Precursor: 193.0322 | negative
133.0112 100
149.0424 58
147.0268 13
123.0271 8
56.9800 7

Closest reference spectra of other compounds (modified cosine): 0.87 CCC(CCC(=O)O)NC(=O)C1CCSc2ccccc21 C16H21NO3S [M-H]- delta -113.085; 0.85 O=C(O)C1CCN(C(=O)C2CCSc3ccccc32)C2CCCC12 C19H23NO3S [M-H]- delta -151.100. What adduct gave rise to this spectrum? [M-H]-. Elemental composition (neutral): C10H10O2S. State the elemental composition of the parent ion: C10H9O2S-. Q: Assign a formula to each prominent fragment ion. 149.0424 C9H9S-, 147.0268 C9H7S-, 133.0112 C8H5S-, 123.0271 C7H7S-, 56.9800 C2HS-. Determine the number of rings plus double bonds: 6. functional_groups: carboxylic acid, thioether, benzene ring. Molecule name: Thiochroman-4-carboxylic Acid. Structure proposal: O=C(O)C1CCSc2ccccc21. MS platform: Orbitrap ID-X. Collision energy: NCE 60%.
